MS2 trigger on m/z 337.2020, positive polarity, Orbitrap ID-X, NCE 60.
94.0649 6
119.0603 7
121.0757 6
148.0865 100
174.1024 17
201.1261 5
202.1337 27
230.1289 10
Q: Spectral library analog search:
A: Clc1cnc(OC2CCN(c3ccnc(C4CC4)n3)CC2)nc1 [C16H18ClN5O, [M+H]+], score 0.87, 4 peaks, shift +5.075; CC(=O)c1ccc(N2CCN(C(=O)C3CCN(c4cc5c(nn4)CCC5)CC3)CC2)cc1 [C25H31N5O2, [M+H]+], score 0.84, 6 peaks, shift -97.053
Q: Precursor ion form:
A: [M+H]+
Q: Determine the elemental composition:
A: C20H24N4O
Q: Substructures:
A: amide, benzene ring, piperidine
Q: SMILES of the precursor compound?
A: Cc1cccc(NC(=O)C2CCN(c3ccc(C4CC4)nn3)CC2)c1
Q: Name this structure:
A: 1-(6-cyclopropylpyridazin-3-yl)-N-(3-methylphenyl)piperidine-4-carboxamide
